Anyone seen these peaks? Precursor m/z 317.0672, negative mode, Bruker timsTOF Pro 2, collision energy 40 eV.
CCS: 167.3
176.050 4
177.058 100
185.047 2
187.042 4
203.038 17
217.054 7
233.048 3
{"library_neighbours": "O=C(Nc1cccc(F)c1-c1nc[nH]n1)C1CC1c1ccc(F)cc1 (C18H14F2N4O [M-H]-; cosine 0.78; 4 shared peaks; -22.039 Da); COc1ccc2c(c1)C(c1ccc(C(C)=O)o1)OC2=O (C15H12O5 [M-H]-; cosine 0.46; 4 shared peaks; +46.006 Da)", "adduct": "[M-H]-", "neutral_mass": "318.0740", "candidate_formulas": "C10H20Cl2N2O5 (-1.4 ppm), C12H10F4N4O2 (+1.5 ppm), C10H15F4N2O3P (-3.7 ppm), C11H16Cl2N6O (-5.6 ppm); 78 CHNOPSFCl formulas within 10 ppm", "formula": "C12H10F4N4O2", "groups": "amide; benzene ring; trifluoromethyl; aryl fluoride", "smiles": "O=C(COCC(F)(F)F)Nc1nc(-c2ccccc2F)n[nH]1"}
